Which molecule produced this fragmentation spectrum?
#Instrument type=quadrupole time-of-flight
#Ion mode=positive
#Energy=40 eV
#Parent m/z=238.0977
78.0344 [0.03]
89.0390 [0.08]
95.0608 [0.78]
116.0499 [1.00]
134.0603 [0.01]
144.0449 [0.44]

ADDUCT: [M+H]+
FORMULA: C14H11N3O
SMILES: c1cnccc1NC(=O)c1cccc2cc[nH]c12
NAME: N-(pyridin-4-yl)-1H-indole-7-carboxamide
